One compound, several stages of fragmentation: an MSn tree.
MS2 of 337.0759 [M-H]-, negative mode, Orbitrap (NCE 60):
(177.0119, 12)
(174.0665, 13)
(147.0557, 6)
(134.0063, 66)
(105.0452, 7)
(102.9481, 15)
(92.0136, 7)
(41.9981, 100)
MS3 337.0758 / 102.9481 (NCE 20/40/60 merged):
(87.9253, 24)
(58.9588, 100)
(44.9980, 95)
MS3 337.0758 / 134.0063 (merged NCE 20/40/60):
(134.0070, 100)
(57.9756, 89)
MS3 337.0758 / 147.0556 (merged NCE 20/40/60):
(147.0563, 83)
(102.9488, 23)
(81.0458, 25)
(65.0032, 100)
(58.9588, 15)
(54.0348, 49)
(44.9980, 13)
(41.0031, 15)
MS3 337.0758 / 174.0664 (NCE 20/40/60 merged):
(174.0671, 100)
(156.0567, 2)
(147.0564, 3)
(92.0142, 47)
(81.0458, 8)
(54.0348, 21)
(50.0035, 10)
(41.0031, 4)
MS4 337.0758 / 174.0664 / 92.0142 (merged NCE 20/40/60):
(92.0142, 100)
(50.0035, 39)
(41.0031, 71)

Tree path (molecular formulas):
C17H13N4O2S-, minus C10H9N3O2 gives C7H4NS-
C17H13N4O2S-, minus C9H6N2OS gives C8H7N2O-
C17H13N4O2S-, minus C8H5NOS gives C9H8N3O-, minus C4H6N2 gives C5H2NO-
Formula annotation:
C17H14N4O2S
Give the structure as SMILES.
Cn1nccc1-c1ccc(CNC(=O)c2ccc3ncsc3c2)o1
